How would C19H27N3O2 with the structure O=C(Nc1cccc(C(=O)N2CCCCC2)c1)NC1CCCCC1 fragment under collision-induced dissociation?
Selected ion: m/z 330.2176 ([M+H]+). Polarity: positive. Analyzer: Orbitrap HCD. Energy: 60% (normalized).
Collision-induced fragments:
55.0541 (0.11) [C4H7+], 69.0697 (0.09) [C5H9+], 83.0854 (0.08) [C6H11+], 84.0806 (0.04) [C5H10N+], 92.0493 (0.03) [C6H6N+], 110.0599 (0.05) [C6H8NO+], 112.0756 (0.06) [C6H10NO+], 120.0443 (0.20) [C7H6NO+], 146.0236 (1.00) [C8H4NO2+], 163.0502 (0.09) [C8H7N2O2+], 231.1130 (0.46) [C13H15N2O2+]
